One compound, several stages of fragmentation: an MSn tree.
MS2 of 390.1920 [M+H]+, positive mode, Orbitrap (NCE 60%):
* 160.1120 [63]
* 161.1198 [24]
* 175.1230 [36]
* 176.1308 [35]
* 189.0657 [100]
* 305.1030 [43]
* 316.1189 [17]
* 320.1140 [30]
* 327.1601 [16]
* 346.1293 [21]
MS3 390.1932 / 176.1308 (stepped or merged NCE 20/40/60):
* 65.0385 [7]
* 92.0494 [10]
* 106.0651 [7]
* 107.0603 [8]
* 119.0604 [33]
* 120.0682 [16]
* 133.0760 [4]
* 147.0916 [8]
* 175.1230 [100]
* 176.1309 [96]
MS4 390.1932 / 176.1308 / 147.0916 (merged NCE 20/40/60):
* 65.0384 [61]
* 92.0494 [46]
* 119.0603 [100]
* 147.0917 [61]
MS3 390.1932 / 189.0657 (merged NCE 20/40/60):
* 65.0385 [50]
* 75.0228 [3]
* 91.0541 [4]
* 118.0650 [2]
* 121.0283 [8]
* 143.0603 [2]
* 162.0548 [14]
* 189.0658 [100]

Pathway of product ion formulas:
C22H24N5O2+, minus C11H8N3O2 gives C11H16N2+, minus C2H5 gives C9H11N2+
1. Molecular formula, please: C22H23N5O2
2. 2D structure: O=C(O)c1cccc(Nc2ccnc(Nc3ccc(N4CCCCC4)cc3)n2)c1
